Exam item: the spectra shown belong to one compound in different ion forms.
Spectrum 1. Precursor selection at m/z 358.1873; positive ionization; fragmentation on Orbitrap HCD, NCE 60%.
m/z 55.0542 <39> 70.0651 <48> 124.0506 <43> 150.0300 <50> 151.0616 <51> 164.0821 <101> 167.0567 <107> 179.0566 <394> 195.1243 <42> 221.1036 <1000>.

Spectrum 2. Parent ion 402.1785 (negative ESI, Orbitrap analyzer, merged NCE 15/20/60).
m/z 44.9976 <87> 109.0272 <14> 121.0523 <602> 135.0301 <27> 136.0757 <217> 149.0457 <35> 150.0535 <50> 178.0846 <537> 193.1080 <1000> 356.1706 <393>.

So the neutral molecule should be 357.1800 from 358.1873 as [M+H]+; 357.1803 from 402.1785 as [M+HCOO]-.
- Give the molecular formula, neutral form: C18H23N5O3
- Annotated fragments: from the [M+H]+ precursor, 221.1036 C10H13N4O2+, 179.0566 C7H7N4O2+, 167.0567 C6H7N4O2+, 164.0821 C8H10N3O+, 151.0616 C6H7N4O+
- Output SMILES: COc1ccc(NC(=O)Nc2cnc(OC)nc2N2CCCC2)c(C)c1
